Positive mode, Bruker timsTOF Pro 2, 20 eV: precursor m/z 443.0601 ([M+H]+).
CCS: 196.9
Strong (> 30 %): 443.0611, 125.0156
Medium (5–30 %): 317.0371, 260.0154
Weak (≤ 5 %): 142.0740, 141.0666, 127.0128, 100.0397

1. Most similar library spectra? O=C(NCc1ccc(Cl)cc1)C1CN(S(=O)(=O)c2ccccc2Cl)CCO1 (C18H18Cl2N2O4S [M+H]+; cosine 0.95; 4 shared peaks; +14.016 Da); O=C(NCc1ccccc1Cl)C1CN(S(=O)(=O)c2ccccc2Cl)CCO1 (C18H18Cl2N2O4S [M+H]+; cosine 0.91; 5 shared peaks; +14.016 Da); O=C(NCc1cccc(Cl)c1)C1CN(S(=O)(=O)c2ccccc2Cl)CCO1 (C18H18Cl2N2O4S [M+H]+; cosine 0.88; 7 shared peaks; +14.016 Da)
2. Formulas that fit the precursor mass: C19H20Cl2N2O4S (+1.7 ppm), C10H21F2N4O7PS2 (-6.6 ppm), C15H15ClF4N4O3S (+8.8 ppm), C14H20ClF4O7P (-9.7 ppm); 373 CHNOPSFCl formulas within 10 ppm
3. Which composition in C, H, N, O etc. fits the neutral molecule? C19H20Cl2N2O4S
4. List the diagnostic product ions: 125.0156 = chlorobenzyl
5. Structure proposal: CN(Cc1ccc(Cl)cc1)C(=O)C1CN(S(=O)(=O)c2ccccc2Cl)CCO1
